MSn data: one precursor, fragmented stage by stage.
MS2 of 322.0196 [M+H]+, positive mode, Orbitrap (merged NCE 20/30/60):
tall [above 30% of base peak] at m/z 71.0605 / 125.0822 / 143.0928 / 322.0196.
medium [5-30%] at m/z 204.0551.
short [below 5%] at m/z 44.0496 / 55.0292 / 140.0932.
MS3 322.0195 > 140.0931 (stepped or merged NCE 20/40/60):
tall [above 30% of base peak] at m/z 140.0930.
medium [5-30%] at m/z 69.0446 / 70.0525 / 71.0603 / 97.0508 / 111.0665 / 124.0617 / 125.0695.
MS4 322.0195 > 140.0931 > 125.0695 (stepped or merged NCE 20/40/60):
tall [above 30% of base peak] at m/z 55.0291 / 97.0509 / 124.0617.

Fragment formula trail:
C9H13ClN5O2S2+ -(C4H3ClO2S2)-> C5H10N5+ -(CH3)-> C4H7N5+
Molecular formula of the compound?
C9H12ClN5O2S2
Write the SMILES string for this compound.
CN(C)c1n[nH]c(CNS(=O)(=O)c2sccc2Cl)n1
